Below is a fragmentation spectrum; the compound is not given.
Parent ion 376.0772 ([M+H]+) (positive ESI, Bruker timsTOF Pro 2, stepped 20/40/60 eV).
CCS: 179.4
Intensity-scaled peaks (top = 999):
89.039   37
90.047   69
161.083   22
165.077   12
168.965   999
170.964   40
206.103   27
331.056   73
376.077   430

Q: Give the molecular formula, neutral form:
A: C16H18BrN5O
Q: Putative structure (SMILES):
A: NC(=O)c1cncc(N2CCN(Cc3ccc(Br)cc3)CC2)n1
